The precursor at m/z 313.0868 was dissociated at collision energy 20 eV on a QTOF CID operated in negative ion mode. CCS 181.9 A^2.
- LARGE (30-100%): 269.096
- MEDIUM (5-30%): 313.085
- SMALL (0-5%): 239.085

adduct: [M-H]-
candidate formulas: C12H24FO2PS2 (+0.4 ppm), C12H16FN4O3P (-1.0 ppm), C13H18N2O5S (+1.4 ppm), C8H19ClN6O3S (+4.1 ppm); 63 CHNOPSFCl formulas within 10 ppm
formula: C13H18N2O5S
fragments: 269.096 C12H17N2O3S-
groups: carboxylic acid, sulfonamide, pyrrolidine
smiles: Cn1cc(S(=O)(=O)N2CCC3(CCOC3)C2)cc1C(=O)O
